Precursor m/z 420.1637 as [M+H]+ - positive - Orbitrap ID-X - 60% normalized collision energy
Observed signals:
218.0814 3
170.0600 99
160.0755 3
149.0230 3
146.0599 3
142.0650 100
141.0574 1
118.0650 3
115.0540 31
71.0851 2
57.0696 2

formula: C20H20F3N5O2
smiles: Cn1c(C(F)(F)F)nn(C2CCN(C(=O)c3ccc(-n4cccc4)cc3)CC2)c1=O
